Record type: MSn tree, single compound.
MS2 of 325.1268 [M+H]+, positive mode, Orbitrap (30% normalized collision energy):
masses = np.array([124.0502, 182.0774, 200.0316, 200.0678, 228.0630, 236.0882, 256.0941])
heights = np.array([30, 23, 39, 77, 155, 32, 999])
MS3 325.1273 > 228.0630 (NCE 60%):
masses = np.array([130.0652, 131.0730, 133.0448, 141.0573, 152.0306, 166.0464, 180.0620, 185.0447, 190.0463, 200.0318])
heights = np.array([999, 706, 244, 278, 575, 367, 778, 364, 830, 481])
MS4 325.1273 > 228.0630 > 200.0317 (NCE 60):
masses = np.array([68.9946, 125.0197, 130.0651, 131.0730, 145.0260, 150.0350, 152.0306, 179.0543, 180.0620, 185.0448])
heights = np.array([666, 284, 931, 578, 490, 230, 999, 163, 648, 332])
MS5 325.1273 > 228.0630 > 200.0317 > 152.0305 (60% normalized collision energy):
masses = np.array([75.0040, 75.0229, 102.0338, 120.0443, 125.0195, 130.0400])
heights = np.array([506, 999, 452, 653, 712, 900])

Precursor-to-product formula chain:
C15H16F3N4O+ -(C4H7N3)-> C11H9F3NO+ -(C2H4)-> C9H5F3NO+ -(CHFO)-> C8H4F2N+
Q: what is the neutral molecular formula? C15H15F3N4O. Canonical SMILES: O=C(CCn1ccnn1)N1CCCc2cc(C(F)(F)F)ccc21.
